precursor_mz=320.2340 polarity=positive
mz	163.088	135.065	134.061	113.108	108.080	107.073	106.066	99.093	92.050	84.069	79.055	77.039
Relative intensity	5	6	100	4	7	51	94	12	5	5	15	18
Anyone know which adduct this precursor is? [M+H]+
Neutral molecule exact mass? 319.2260
Formula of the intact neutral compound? C18H29N3O2
Which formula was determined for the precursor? C18H30N3O2+
Fragment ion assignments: 163.088 C9H11N2O+; 134.061 C8H8NO+; 107.073 C7H9N+; 106.066 C7H8N+; 99.093 C5H11N2+; 84.069 C4H8N2+; 79.055 C6H7+; 77.039 C6H5+
Structure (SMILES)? Cc1ccc(CC(=O)N2CCN(CC(O)C(C)(C)C)CC2)cn1
Instrument: Bruker timsTOF Pro 2
Collision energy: 60 eV
CCS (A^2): 179.2
